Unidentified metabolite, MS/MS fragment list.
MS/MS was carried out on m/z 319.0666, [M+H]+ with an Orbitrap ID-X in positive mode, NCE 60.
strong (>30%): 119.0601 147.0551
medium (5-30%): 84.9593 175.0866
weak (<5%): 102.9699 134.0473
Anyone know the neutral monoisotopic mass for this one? 318.0594. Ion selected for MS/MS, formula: C16H16ClN2OS+. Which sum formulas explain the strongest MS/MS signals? 175.0866 C10H11N2O+; 147.0551 C8H7N2O+; 119.0601 C7H7N2+. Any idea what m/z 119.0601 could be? C7H7N2+. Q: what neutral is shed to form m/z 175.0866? C6H5ClS. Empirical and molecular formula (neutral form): C16H15ClN2OS. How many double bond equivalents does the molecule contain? 10. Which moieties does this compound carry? thioether, benzene ring, imidazole, aryl chloride. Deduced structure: O=c1[nH]c2ccccc2n1CCCSc1ccc(Cl)cc1.
